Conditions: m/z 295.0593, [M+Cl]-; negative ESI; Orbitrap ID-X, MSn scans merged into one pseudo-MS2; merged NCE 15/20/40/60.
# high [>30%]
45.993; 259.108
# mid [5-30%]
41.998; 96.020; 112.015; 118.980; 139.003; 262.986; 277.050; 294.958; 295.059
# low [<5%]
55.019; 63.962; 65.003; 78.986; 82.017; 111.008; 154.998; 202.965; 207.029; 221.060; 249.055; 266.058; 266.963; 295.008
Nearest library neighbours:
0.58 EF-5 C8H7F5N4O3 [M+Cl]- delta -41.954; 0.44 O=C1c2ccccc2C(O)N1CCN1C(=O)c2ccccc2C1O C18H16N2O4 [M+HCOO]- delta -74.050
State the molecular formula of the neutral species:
C12H12N4O3
Q: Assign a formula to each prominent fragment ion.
112.015 C3H2N3O2-, 96.020 C3H2N3O-, 55.019 C3H3O-, 45.993 NO2-, 41.998 CNO-
Identify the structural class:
Organic 1,3-dipolar compounds > Allyl-type 1,3-dipolar organic compounds > Organic nitro compounds
In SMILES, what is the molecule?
O=C(Cn1ccnc1[N+](=O)[O-])NCc1ccccc1
Record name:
Benznidazole
